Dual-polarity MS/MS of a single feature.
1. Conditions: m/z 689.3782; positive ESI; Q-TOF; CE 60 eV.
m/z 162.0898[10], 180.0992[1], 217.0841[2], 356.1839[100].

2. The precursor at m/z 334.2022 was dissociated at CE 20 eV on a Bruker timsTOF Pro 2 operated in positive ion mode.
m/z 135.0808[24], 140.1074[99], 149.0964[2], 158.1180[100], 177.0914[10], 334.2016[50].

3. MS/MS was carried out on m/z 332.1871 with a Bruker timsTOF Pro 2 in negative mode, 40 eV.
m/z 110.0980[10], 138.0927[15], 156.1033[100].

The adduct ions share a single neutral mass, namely 333.1945 from 689.3782 as [2M+Na]+; 333.1949 from 334.2022 as [M+H]+; 333.1944 from 332.1871 as [M-H]-.
What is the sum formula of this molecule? C19H27NO4
Which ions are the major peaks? from the [2M+Na]+ precursor, 356.1839 C19H27NNaO4+, 162.0898 C8H13NNaO+
Which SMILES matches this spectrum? COc1cccc(C(C)CC(=O)N2CCCCC2CCC(=O)O)c1
